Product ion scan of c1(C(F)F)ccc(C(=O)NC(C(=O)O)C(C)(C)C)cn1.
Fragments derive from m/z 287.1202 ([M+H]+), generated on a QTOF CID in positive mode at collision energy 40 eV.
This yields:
- large, > 30 %: 241.115, 198.064, 156.026, 158.042, 173.053, 129.039, 153.046
- medium, 5–30 %: 185.053, 170.066, 110.041, 128.031, 165.047, 125.052, 224.089, 137.028, 172.057
